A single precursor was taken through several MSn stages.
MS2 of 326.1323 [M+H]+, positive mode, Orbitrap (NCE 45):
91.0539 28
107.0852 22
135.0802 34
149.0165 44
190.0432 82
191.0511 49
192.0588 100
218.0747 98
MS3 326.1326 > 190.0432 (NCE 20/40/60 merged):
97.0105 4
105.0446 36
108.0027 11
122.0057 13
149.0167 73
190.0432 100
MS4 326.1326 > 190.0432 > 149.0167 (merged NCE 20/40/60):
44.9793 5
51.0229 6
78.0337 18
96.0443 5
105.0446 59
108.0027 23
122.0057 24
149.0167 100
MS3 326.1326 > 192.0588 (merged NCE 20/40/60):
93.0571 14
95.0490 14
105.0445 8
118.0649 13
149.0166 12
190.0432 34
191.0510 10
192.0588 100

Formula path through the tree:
C18H20N3OS+ -(C9H12O)-> C9H8N3S+ -(C2H3N)-> C7H5N2S+
C18H20N3OS+ -(C9H10O)-> C9H10N3S+
1. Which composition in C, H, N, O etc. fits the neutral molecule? C18H19N3OS
2. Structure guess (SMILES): Cc1ccccc1OCCSc1nnc(C)n1-c1ccccc1
